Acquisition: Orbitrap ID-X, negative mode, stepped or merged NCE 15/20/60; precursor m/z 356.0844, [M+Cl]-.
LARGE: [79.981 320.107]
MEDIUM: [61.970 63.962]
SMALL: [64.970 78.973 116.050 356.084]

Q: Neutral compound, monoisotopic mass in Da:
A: 321.1147
Q: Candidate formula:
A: C15H19N3O3S
Q: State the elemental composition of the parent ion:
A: C15H19ClN3O3S-
Q: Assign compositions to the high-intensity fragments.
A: 320.107 C15H18N3O3S-, 79.981 H2NO2S-, 61.970 NOS-
Q: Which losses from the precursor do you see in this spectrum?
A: ClH (hydrogen chloride) to 320.107
Q: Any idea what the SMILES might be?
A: NS(=O)(=O)CC1CCCN(C(=O)c2cc3ccccc3[nH]2)C1
